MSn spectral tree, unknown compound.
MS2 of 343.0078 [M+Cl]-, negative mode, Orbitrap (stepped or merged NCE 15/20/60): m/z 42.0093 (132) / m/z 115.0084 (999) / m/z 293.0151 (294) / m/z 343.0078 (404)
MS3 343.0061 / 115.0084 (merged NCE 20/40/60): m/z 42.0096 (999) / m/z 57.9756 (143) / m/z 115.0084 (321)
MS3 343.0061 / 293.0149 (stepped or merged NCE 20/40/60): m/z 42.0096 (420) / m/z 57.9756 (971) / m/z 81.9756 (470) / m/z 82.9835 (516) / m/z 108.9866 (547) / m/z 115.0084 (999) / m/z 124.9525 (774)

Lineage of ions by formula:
C8H8ClN10S2-, minus C6H5ClN6S gives C2H3N4S-
C8H8ClN10S2-, minus CH3Cl gives C7H5N10S2-
1. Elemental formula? C8H8N10S2
2. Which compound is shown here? 3,6-bis[(1-methyl-1H-tetraazol-5-yl)sulfanyl]pyridazine
3. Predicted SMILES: Cn1nnnc1Sc1ccc(Sc2nnnn2C)nn1
